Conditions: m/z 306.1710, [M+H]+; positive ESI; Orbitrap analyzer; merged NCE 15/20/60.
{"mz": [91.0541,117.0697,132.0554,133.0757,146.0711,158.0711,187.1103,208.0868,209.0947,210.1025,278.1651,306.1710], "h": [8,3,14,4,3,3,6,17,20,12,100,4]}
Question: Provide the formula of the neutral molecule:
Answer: C18H19N5
Question: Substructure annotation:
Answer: aniline nitrogen, benzene ring, pyridine, piperidine
Question: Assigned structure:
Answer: c1ccc(-c2cn(-c3cccc(N4CCCCC4)n3)nn2)cc1
